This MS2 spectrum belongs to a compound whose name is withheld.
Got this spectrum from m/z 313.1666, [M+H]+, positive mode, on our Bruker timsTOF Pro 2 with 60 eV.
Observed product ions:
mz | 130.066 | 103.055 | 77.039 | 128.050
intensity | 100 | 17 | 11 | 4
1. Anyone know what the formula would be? C17H20N4O2
2. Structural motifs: secondary amine, benzene ring, indole
3. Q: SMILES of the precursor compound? Cc1noc(C2CCC(CNCc3cccc4[nH]ccc34)O2)n1
